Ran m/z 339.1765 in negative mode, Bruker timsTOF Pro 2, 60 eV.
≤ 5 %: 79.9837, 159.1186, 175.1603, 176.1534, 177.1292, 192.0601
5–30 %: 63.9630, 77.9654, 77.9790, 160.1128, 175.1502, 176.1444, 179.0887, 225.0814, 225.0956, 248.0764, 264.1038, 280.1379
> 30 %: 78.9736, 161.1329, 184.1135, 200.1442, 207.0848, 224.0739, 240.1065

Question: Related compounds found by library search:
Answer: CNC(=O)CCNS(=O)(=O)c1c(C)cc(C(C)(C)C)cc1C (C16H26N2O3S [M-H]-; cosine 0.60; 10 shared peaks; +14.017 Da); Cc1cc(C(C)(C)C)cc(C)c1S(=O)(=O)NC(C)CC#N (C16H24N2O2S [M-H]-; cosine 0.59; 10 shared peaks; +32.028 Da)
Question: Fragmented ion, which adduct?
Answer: [M-H]-
Question: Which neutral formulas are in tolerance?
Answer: C17H28N2O3S (+5.0 ppm), C16H27F3O4 (-7.0 ppm), C18H21FN6 (+7.7 ppm); 38 CHNOPSFCl formulas within 10 ppm
Question: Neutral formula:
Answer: C17H28N2O3S
Question: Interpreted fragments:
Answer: 248.0764 C13H14NO2S-, 240.1065 C12H18NO2S-, 224.0739 C11H14NO2S-, 207.0848 C12H15OS-, 179.0887 C11H15S-, 161.1329 C12H17-, 78.9736 HNO2S-, 63.9630 O2S-
Question: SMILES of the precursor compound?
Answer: Cc1cc(C(C)(C)C)cc(C)c1S(=O)(=O)NC(C)(C)CC(N)=O
